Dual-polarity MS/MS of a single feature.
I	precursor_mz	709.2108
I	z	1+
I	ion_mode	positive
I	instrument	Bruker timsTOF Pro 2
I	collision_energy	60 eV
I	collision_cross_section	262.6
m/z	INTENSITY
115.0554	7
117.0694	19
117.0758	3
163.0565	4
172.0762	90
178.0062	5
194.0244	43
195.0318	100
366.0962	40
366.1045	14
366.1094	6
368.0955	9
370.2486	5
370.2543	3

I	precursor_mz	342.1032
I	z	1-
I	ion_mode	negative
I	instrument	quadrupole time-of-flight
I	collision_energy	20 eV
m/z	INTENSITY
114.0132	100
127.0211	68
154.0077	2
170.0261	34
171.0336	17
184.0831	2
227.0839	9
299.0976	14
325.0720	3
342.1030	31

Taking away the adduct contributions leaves 343.1108 from 709.2108 as [2M+Na]+, 343.1105 from 342.1032 as [M-H]-.
Formula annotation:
C16H17N5O2S
What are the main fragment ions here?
from the [2M+Na]+ precursor, 195.0318 C5H8N4NaOS+
Assigned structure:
Cc1nnc(SC(C)c2ncc(-c3ccccc3)o2)n1CC(N)=O
